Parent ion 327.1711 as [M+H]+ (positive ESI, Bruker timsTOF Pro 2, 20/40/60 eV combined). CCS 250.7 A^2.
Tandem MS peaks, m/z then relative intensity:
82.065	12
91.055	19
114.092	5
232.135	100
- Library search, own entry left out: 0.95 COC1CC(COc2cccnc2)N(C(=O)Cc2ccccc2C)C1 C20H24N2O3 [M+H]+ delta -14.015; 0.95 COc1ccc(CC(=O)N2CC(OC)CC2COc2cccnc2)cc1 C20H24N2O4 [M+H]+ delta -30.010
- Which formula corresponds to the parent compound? C19H22N2O3
- What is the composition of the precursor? C19H23N2O3+
- What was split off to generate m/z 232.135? C5H5NO
- Total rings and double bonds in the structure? 10
- Groups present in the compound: amide, methoxy, benzene ring, pyridine, pyrrolidine
- Structure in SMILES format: COC1CC(COc2cccnc2)N(C(=O)Cc2ccccc2)C1
